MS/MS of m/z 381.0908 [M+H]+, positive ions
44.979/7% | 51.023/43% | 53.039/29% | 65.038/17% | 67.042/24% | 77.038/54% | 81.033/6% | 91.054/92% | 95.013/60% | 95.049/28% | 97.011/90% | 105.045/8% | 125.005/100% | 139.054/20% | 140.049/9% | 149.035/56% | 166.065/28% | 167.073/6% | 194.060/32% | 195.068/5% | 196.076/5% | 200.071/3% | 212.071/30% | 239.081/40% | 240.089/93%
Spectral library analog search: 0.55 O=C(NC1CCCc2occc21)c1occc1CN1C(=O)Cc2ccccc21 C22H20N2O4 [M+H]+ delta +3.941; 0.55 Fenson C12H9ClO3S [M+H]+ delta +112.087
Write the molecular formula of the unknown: C20H16N2O4S
Single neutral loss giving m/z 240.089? C6H5O2S
Diagnostic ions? 91.054 = benzyl/tropylium, 77.038 = phenyl
Resolved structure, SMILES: O=S(=O)(c1ccccc1)c1nc(-c2ccco2)oc1NCc1ccccc1
Which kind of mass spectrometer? Orbitrap ID-X, MSn scans merged into one pseudo-MS2
Which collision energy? merged NCE 15/20/40/60
